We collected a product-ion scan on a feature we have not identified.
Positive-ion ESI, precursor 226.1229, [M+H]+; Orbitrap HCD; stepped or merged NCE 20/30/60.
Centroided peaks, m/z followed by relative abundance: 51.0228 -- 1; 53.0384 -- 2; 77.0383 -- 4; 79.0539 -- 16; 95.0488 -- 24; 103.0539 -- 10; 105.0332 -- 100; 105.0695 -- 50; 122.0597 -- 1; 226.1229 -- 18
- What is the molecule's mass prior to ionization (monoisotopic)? 225.1154
- Fragment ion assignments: 105.0695 C8H9+; 105.0332 C7H5O+; 79.0539 C6H7+
- MolecularFormula: C15H15NO
- Functional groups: amide; benzene ring
- Candidate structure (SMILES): O=C(NCCc1ccccc1)c1ccccc1
- Can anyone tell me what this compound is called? N-phenethylbenzamide
